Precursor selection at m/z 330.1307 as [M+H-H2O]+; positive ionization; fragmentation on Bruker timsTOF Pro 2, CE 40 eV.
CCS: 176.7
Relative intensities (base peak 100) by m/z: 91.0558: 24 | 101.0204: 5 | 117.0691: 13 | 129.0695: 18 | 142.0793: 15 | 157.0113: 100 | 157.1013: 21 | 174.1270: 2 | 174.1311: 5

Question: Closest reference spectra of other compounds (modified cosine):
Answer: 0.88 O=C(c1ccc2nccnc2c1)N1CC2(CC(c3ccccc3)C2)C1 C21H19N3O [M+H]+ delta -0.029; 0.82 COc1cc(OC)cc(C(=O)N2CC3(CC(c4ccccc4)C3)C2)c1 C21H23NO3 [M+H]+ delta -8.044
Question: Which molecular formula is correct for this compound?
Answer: C19H19F2NO3
Question: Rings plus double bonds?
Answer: 10
Question: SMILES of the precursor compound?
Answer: O=C(NCC1(O)C2C3CC4C5C3CC2C5C41)c1cc(F)c(O)c(F)c1
